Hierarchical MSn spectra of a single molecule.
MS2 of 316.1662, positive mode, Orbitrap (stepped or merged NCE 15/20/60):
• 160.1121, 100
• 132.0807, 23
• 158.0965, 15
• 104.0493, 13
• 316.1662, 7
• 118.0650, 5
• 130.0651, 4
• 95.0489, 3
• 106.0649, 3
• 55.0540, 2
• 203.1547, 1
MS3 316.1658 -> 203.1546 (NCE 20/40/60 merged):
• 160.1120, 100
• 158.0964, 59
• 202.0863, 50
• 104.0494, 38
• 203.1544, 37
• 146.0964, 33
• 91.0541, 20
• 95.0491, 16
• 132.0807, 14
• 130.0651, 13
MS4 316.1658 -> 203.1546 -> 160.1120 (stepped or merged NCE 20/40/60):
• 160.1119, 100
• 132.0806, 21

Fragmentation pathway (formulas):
C17H22N3O3+ -(C4H3NO3)-> C13H19N2+ -(C2H5N)-> C11H14N+
What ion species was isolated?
[M+H]+
Chemical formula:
C17H21N3O3
Canonical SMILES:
CN(Cc1nc(C(=O)O)co1)C1CCCN(c2ccccc2)C1
